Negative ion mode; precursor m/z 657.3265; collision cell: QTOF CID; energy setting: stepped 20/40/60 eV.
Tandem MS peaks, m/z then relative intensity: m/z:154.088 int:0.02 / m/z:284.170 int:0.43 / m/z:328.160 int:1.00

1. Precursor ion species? [2M-H]-
2. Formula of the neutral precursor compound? C16H27NO4S
3. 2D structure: CC1(CS(=O)(=O)N2CCC3(C(=O)O)CCCC23)CCCCC1
